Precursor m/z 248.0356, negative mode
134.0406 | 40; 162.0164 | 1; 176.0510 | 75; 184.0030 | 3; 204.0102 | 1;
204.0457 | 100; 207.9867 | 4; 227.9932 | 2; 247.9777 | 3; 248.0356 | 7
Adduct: [M-H]-
Neutral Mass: 249.0437
Formula: C12H8FNO4
Precursor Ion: C12H7FNO4-
Fragments: 204.0457 C11H7FNO2-; 176.0510 C10H7FNO-
Smiles: O=C(O)c1coc(C(=O)Nc2cccc(F)c2)c1
Name: 5-[(3-fluorophenyl)carbamoyl]furan-3-carboxylic acid
Instrument: Orbitrap ID-X
Collision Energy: 15% (normalized)
